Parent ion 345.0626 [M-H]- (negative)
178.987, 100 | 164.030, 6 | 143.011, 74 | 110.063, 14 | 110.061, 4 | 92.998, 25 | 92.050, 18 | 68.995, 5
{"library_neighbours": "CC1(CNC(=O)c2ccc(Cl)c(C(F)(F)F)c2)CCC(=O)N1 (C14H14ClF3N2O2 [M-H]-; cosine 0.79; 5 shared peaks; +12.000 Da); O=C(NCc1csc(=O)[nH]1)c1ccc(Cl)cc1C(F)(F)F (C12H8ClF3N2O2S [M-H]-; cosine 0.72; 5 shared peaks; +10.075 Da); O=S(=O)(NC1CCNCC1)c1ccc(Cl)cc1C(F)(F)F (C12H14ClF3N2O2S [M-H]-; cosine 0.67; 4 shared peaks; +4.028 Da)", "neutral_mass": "346.0696", "formula": "C15H14ClF3N2O2", "fragments": "178.987 C7H3ClF3-; 143.011 C7H2F3-; 110.061 C6H8NO-; 92.050 C6H6N-; 68.995 CF3-", "rdbe": "8", "groups": "amide, benzene ring, trifluoromethyl, aryl chloride", "smiles": "Cc1noc(C)c1CCNC(=O)c1ccc(Cl)c(C(F)(F)F)c1", "instrument": "Bruker timsTOF Pro 2", "collision_energy": "60 eV", "ccs": "176.7"}
